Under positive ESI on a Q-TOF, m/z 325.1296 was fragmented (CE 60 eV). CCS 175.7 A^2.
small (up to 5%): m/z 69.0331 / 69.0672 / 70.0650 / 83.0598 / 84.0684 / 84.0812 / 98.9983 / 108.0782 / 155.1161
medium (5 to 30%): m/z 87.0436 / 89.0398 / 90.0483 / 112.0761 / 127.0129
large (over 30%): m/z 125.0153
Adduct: [M+H]+
Formula: C16H21ClN2O3
Smiles: O=C(O)CCCN1CCN(C(=O)Cc2ccc(Cl)cc2)CC1
